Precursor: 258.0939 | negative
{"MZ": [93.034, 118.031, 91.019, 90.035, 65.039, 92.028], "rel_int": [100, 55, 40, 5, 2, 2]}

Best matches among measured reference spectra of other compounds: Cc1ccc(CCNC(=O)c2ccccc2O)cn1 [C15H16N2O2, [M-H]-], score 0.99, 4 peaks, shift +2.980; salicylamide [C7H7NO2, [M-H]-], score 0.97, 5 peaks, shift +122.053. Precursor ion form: [M-H]-. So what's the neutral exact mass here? 259.1009. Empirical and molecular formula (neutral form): C15H14FNO2. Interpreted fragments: 93.034 C6H5O-, 91.019 C6H3O-, 90.035 C6H4N-. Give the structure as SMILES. O=C(NCCc1ccc(F)cc1)c1ccccc1O. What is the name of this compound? N-[2-(4-fluorophenyl)ethyl]-2-hydroxybenzamide. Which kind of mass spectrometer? Bruker timsTOF Pro 2. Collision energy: 60 eV. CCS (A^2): 160.3.
